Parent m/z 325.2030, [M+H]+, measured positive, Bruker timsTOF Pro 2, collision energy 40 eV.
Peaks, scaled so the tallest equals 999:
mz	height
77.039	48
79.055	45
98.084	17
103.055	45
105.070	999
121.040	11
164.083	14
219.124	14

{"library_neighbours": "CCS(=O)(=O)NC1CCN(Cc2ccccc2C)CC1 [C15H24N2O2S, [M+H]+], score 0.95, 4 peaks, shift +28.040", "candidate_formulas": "C19H24N4O (+2.2 ppm), C14H24F4N4 (+6.2 ppm), C16H34ClO2P (-8.5 ppm); 24 CHNOPSFCl formulas within 10 ppm", "formula": "C19H24N4O", "smiles": "c1nc(C(=O)N2CCCN(Cc3ccccc3C)CC2)cnc1C", "name": "1-[(2-methylphenyl)methyl]-4-(5-methylpyrazine-2-carbonyl)-1,4-diazepane"}
